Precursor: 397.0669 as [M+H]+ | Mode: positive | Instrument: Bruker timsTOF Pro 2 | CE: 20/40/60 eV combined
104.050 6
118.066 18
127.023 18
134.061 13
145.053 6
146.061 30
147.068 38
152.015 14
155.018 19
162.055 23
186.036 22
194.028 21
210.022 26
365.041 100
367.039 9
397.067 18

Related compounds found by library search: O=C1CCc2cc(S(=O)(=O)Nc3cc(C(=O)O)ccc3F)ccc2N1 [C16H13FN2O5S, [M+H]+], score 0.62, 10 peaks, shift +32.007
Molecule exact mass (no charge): 396.0591
Candidate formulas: C17H14F2N2O5S (+1.2 ppm), C13H14F2N2O10 (-5.1 ppm), C11H19ClF2N2O7S (+6.7 ppm), C21H14F2N2S2 (+7.5 ppm), C12H12ClF3N6O4 (+9.0 ppm); 233 CHNOPSFCl formulas within 10 ppm
Neutral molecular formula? C17H14F2N2O5S
What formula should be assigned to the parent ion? C17H15F2N2O5S+
What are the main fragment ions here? 365.041 C16H11F2N2O4S+, 210.022 C9H8NO3S+, 194.028 C9H8NO2S+, 186.036 C8H6F2NO2+, 152.015 C7H3FNO2+, 147.068 C9H9NO+, 145.053 C9H7NO+, 118.066 C8H8N+
Losses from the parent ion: CH4O (methanol) to 365.041
Proposed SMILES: COC(=O)c1cc(NS(=O)(=O)c2ccc3c(c2)CCC(=O)N3)c(F)cc1F
